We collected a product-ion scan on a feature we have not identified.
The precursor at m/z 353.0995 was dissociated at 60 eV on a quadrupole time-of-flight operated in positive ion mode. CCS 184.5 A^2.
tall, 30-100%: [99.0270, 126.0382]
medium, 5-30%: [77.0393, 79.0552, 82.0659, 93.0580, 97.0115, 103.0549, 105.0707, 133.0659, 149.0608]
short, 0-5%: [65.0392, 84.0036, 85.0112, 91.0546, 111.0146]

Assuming [M+H]+, subtracting the adduct gives 353.0995 - 1.0073 = 352.0922 Da for the neutral.
Accurate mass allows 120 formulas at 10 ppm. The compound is C16H20N2O3S2 (+2.0 ppm, 8 rings plus double bonds).
Given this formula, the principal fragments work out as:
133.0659 C9H9O+, loss of C7H12N2O2S2
126.0382 C6H8NS+, loss of C10H13NO3S
105.0707 C8H9+, loss of C8H12N2O3S2
103.0549 C8H7+, loss of C8H14N2O3S2
77.0393 C6H5+, loss of C10H16N2O3S2; phenyl
Bond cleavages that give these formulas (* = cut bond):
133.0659 *c1ccc2c(c1)CC(C)O2
126.0382 *Cc1ncc(CC)s1
Best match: N-[(5-ethyl-1,3-thiazol-2-yl)methyl]-N,2-dimethyl-2,3-dihydro-1-benzofuran-5-sulfonamide (C16H20N2O3S2), SMILES CCc1cnc(CN(C)S(=O)(=O)c2ccc3c(c2)CC(C)O3)s1
